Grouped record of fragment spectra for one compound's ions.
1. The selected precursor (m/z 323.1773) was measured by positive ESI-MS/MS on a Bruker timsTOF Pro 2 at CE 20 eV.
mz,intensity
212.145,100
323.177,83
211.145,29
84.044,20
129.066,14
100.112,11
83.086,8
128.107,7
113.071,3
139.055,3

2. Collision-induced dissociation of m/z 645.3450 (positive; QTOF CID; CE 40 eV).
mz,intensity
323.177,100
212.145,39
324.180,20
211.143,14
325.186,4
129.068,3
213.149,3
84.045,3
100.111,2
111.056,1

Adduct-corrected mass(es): 322.1700 from 323.1773 as [M+H]+; 322.1689 from 645.3450 as [2M+H]+.
Question: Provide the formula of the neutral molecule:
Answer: C17H23FN2O3
Question: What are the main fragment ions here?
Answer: from the [2M+H]+ precursor, 323.177 C17H24FN2O3+, 211.143 C11H19N2O2+
Question: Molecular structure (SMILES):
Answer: CC(C)(C)C(COc1ccccc1F)NC(=O)C1CCC(=O)N1
